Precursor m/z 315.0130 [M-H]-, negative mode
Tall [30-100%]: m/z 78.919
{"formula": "C15H13BrN2O", "smiles": "O=C(Nc1cc2c(cc1Br)CCC2)c1ccncc1", "instrument": "Bruker timsTOF Pro 2", "collision_energy": "40 eV", "ccs": "166.2"}
